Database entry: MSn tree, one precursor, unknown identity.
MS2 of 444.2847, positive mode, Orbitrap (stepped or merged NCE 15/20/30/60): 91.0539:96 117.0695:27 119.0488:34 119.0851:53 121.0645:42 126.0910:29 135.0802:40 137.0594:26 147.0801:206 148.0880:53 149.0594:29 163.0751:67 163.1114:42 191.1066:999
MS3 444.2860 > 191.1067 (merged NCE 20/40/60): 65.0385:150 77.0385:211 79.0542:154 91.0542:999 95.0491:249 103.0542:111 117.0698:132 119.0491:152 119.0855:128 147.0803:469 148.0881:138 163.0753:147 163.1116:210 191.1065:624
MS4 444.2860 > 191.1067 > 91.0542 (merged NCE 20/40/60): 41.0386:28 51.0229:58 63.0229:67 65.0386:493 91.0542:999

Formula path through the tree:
C25H38N3O4+ -(C13H23N3O2)-> C12H15O2+ -(C5H8O2)-> C7H7+
adduct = [M+H]+
formula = C25H37N3O4
smiles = CCOc1cc2c(cc1CNC(=O)N1CCC(CC(=O)NC3CCCC3)CC1)OC(C)C2
